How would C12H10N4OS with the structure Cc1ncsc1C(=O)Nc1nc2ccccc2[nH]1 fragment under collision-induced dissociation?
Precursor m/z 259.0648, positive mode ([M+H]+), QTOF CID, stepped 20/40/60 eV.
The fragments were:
[70.996,8%] [98.007,20%][C4H4NS+] [100.022,7%][C4H6NS+] [126.002,100%][C5H4NOS+] [134.072,6%][C7H8N3+] [160.051,14%][C8H6N3O+] [241.055,6%][C12H9N4S+] [259.066,62%][C12H11N4OS+]
Collision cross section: 158.2
